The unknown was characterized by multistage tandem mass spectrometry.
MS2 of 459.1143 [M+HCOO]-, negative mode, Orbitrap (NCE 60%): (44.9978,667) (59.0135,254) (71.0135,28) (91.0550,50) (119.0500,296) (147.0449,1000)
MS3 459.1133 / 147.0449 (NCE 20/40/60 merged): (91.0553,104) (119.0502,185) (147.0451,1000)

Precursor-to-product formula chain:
C19H23O13-, minus C10H16O11 gives C9H7O2-
Formula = C18H22O11
Class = Organooxygen compounds / Carbohydrates and carbohydrate conjugates
Smiles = C1(CO)OC(OC2OC=C3C(=O)OC4C=C(COC(C)=O)C2C34)C(O)C(O)C1O
Name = Asperuloside
Main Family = Rubiaceae
